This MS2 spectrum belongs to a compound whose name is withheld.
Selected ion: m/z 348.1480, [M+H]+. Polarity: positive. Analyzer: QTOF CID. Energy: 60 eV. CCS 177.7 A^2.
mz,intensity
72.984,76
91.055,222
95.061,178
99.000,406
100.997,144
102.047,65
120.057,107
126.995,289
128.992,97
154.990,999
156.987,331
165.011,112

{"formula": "C18H22ClN3O2", "smiles": "C(=O)(c1ccc(Cl)cc1OCC)N1CCC(Cc2cnn(C)c2)C1"}
